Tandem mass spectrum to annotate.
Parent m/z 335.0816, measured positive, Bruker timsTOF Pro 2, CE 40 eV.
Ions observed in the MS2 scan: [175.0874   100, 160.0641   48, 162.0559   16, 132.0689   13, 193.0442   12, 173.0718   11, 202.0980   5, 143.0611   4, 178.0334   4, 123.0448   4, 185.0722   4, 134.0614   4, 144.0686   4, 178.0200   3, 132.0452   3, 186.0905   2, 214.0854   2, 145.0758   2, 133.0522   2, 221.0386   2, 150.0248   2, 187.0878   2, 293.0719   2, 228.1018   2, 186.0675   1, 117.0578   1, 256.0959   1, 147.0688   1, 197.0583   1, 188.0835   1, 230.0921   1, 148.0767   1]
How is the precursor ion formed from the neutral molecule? [M+H]+
Monoisotopic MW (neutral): 334.0736
Formula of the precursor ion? C14H15N4O4S+
Fragment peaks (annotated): 193.0442 C9H9N2OS+, 178.0200 C8H6N2OS+, 175.0874 C10H11N2O+, 173.0718 C10H9N2O+, 160.0641 C9H8N2O+, 144.0686 C9H8N2+, 143.0611 C9H7N2+, 132.0689 C8H8N2+
What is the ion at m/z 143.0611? C9H7N2+
What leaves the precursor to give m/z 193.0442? C5H6N2O3
From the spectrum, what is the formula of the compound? C14H14N4O4S
Calculate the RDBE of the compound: 10
What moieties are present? methoxy; benzene ring; imidazole
What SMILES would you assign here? COc1cccc(-n2ccnc2S(=O)(=O)Cc2noc(C)n2)c1
Which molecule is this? 3-({[1-(3-methoxyphenyl)-1H-imidazol-2-yl]sulfonyl}methyl)-5-methyl-1,2,4-oxadiazole
